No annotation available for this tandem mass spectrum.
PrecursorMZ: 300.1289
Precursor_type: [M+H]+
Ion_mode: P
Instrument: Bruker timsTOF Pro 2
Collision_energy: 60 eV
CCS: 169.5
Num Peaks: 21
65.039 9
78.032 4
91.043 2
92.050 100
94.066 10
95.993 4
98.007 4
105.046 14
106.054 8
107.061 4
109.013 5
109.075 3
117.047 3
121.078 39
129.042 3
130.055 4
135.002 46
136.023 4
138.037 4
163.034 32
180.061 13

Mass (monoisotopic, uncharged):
299.1205
Which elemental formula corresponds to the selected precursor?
C15H18N5S+
Fragment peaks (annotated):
163.034 C8H7N2S+; 135.002 C6H3N2S+; 121.078 C7H9N2+; 105.046 C6H5N2+; 92.050 C6H6N+
The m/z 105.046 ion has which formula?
C6H5N2+
Neutral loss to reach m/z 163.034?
C7H11N3
Suggest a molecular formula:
C15H17N5S
Sum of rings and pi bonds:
10
What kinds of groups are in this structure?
pyridine; thiophene; pyrimidine
What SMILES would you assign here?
c1cnc(CNc2nc(CC)nc3sccc23)c(NC)c1
